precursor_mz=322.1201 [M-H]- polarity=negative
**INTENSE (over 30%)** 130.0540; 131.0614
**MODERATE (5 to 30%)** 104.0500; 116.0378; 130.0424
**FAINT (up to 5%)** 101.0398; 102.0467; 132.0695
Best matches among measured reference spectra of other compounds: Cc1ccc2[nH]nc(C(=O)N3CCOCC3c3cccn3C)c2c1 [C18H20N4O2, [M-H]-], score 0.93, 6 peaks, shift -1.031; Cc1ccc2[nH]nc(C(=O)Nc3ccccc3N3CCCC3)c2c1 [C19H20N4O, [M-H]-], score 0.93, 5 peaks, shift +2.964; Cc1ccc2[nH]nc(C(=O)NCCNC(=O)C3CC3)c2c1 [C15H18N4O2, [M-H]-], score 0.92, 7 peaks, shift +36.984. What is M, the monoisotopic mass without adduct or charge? 323.1270. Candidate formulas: C18H17N3O3 (+1.2 ppm), C11H23ClN5O2P (-1.3 ppm), C9H22N7O2PS (-6.0 ppm), C10H22ClN7OS (-6.6 ppm); 42 CHNOPSFCl formulas within 10 ppm. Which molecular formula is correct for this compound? C18H17N3O3. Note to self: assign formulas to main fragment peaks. 131.0614 C8H7N2-; 130.0540 C8H6N2-; 130.0424 C7H4N3-; 116.0378 C7H4N2-; 102.0467 C8H6-. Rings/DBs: 12. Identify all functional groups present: carboxylic acid, amide, benzene ring, pyrazole. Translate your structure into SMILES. Cc1ccc2[nH]nc(C(=O)NC(Cc3ccccc3)C(=O)O)c2c1. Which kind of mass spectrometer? Bruker timsTOF Pro 2. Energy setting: 60 eV. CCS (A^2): 178.1.
